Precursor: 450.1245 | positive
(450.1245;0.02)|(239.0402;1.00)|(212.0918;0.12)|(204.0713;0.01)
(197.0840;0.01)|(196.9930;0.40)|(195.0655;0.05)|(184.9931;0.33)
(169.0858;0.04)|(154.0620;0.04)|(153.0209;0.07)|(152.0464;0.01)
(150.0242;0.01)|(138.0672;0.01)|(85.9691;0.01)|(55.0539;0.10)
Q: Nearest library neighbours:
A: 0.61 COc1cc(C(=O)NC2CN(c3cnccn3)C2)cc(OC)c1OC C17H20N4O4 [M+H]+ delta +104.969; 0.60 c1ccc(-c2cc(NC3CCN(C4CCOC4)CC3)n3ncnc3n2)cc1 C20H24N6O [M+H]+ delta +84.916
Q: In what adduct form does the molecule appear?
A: [M+H]+
Q: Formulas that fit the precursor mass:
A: C27H16FN3O3 (-0.8 ppm), C21H24ClN3O4S (-0.8 ppm), C21H30Cl2FNS2 (-1.9 ppm); 142 CHNOPSFCl formulas within 5 ppm
Q: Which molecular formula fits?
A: C21H24ClN3O4S
Q: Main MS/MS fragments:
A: 239.0402 C11H12ClN2S+, 212.0918 C10H14NO4+, 196.9930 C8H6ClN2S+, 195.0655 C10H11O4+, 184.9931 C7H6ClN2S+, 169.0858 C9H13O3+, 153.0209 C7H6ClN2+, 55.0539 C4H7+
Q: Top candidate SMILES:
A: COc1cc(C(=O)NC(=S)Nc2cccc(Cl)c2N2CCCC2)cc(OC)c1OC
Q: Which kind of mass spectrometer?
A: Orbitrap ID-X
Q: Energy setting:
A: stepped or merged NCE 20/30/60
